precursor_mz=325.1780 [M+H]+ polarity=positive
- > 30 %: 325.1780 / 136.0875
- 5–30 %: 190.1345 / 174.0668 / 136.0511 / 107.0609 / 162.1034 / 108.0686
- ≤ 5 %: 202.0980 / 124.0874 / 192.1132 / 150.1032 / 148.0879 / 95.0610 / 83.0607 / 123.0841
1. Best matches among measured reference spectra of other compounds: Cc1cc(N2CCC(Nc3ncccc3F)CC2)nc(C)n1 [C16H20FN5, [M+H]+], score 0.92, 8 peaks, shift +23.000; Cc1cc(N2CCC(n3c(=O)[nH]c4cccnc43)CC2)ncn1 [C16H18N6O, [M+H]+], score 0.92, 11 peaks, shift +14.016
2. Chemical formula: C17H20N6O
3. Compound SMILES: c1cnc2c(c1)[nH]c(=O)n2C1CCN(c2cc(C)nc(C)n2)CC1
4. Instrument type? Bruker timsTOF Pro 2
5. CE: stepped 20/40/60 eV
6. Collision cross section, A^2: 183.7
